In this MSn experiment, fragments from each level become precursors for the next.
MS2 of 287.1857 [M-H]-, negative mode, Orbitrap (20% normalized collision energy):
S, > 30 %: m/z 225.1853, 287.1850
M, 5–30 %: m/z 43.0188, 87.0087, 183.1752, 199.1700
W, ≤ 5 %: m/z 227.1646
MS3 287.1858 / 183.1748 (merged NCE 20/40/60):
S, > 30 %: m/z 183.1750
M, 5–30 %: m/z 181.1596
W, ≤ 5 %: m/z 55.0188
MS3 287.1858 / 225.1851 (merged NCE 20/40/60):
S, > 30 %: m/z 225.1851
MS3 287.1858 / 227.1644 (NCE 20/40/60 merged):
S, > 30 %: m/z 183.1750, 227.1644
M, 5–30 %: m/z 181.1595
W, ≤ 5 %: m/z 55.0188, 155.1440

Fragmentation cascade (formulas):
C15H27O5-, minus C3H4O4 gives C12H23O-
C15H27O5-, minus CH2O3 gives C14H25O2-
C15H27O5-, minus C2H4O2 gives C13H23O3-
Formula: C15H28O5
Smiles: CCCCCCCCCCC(C(=O)O)C(O)CC(=O)O
